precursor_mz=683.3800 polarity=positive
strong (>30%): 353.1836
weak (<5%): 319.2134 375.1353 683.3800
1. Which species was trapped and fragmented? [2M+Na]+
2. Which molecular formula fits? C19H26N2O3
3. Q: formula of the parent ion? C38H52N4NaO6+
4. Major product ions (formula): 353.1836 C19H26N2NaO3+
5. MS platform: Bruker timsTOF Pro 2
6. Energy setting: 20 eV
7. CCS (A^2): 264.8
